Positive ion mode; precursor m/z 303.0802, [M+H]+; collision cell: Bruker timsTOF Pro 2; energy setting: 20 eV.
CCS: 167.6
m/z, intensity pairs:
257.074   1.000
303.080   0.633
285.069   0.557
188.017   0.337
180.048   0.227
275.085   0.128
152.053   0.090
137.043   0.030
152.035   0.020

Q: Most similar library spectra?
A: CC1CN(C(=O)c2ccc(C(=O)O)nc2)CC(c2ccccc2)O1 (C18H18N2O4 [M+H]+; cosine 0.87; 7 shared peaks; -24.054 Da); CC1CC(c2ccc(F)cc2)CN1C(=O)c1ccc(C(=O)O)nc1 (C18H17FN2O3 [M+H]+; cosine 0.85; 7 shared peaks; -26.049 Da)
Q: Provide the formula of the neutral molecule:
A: C15H14N2O3S
Q: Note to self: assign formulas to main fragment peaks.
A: 285.069 C15H13N2O2S+; 275.085 C14H15N2O2S+; 257.074 C14H13N2OS+; 180.048 C9H10NOS+; 152.053 C8H10NS+
Q: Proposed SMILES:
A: O=C(O)c1ccc(C(=O)N2CCCC2c2ccsc2)cn1
Q: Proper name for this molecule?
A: 5-[2-(thiophen-3-yl)pyrrolidine-1-carbonyl]pyridine-2-carboxylic acid
